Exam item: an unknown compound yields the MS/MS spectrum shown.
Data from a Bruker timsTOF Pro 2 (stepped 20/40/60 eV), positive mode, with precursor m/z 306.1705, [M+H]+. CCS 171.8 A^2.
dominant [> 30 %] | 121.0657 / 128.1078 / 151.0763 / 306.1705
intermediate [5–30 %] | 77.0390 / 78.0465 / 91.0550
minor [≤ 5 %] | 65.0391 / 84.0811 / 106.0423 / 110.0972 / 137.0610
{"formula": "C17H23NO4", "smiles": "O=C(Cc1ccc(OC)cc1OC)N1CCOC2CCCC21", "name": "2-(2,4-dimethoxyphenyl)-1-{octahydrocyclopenta[b][1,4]oxazin-4-yl}ethan-1-one"}
